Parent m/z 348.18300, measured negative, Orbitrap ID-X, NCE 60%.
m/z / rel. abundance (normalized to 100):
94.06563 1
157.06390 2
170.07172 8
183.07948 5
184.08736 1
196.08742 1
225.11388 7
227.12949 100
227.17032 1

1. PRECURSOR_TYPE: [M-H]-
2. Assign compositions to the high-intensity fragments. 227.12949 C13H15N4-, 225.11388 C13H13N4-, 183.07948 C11H9N3-, 170.07172 C10H8N3-
3. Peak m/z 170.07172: C10H8N3-
4. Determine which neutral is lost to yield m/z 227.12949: C7H7NO
5. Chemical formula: C20H23N5O
6. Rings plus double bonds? 12
7. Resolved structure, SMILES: c1(C)[nH]c(C)cc1C(=O)N1CCC(c2nc(-c3ccccc3)n[nH]2)CC1
